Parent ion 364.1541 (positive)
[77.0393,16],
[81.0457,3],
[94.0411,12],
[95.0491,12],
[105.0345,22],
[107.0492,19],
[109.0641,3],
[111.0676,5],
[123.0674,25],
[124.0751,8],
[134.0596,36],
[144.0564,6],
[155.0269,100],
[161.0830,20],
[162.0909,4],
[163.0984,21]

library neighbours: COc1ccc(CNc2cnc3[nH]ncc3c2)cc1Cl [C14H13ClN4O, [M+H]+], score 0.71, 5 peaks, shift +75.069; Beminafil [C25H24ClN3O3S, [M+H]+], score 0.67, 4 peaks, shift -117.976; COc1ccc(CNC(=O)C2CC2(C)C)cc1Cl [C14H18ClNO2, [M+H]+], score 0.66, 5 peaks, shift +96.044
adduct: [M+H]+
neutral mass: 363.1462
formula: C17H22ClN5O2
precursor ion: C17H23ClN5O2+
diagnostic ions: 107.0492 = hydroxybenzyl, 77.0393 = phenyl
groups: methoxy; secondary amine; benzene ring; pyrrolidine; pyrimidine; aryl chloride
smiles: C1(OC)CN(c2ccnc(N)n2)CC1NCc1ccc(OC)c(Cl)c1
instrument: Bruker timsTOF Pro 2
collision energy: 60 eV
ccs: 178.1
